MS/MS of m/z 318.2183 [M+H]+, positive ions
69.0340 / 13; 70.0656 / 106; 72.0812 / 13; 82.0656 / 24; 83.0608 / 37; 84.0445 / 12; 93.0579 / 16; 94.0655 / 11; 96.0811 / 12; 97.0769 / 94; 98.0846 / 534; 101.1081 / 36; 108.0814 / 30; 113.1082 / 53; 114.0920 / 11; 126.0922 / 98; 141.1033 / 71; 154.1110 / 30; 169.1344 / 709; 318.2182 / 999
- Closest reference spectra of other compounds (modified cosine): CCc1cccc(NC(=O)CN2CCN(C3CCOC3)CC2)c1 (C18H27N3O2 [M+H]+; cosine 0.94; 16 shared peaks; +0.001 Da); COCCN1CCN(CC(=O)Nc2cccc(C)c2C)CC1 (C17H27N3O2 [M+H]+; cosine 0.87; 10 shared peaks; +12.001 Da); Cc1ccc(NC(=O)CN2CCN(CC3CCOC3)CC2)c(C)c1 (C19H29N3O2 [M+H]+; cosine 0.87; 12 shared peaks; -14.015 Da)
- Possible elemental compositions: C11H27N9S (0.0 ppm), C18H27N3O2 (+2.2 ppm), C13H28ClN7 (+4.9 ppm); 13 CHNOPSFCl formulas within 10 ppm
- Best-fit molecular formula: C18H27N3O2
- Identify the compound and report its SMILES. Cc1ccc(C)c(NC(=O)CN2CCN(C3CCOC3)CC2)c1
- Instrument: Bruker timsTOF Pro 2
- CE: 20/40/60 eV combined
- CCS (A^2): 180.1
